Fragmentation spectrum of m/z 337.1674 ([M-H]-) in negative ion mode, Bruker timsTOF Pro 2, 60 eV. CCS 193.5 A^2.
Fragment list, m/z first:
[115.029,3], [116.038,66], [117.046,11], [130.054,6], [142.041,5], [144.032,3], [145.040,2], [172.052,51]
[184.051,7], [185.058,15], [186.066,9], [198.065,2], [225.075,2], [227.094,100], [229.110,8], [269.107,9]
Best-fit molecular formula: C19H22N4O2
Identify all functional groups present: amide, benzene ring, piperazine, imidazole
Proposed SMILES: O=C(CC1C=CCC1)N1CCN(C(=O)c2ccc3[nH]cnc3c2)CC1
